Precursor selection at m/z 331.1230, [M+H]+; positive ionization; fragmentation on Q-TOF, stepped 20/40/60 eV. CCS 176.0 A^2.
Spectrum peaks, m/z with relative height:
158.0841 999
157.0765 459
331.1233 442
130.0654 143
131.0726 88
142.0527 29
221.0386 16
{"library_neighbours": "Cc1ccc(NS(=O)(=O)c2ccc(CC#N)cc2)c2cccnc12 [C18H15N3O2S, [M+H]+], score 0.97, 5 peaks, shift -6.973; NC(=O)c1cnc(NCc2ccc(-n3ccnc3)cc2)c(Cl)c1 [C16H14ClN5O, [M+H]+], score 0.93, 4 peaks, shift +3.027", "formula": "C16H18N4O2S", "precursor_ion": "C16H19N4O2S+", "smiles": "Cc1nn(C)c(C)c1S(=O)(=O)Nc1ccc(C)c2ncccc12"}
